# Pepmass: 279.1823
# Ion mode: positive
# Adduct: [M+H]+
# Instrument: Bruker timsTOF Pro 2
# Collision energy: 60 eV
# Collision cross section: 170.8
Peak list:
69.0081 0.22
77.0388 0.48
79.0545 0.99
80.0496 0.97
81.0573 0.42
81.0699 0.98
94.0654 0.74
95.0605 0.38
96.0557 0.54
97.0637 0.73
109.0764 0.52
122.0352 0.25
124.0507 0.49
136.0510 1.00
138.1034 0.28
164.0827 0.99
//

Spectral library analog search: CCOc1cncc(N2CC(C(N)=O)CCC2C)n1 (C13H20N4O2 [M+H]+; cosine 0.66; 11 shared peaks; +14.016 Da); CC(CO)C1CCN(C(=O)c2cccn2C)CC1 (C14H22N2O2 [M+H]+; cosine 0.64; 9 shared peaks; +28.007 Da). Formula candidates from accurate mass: C14H22N4O2 (+2.7 ppm), C14H30OS2 (+4.4 ppm), C9H23ClN8 (+5.8 ppm), C11H26N4O2S (-9.4 ppm); 8 CHNOPSFCl formulas within 10 ppm. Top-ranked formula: C14H22N4O2. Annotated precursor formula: C14H23N4O2+. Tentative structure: C1CCC(CNC(=O)Nc2cc(C3CC3)n(C)n2)C1O.
